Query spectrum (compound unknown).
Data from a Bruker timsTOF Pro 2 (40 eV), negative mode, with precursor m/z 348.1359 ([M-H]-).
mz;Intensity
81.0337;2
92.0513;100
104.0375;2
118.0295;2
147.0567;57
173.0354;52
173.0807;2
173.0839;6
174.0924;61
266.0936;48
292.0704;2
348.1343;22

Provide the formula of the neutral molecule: C20H19N3O3. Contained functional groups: amide, benzene ring. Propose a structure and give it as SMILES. Cc1nc2cc(NC(=O)c3ccc(NC(=O)C4CC4C)cc3)ccc2o1.
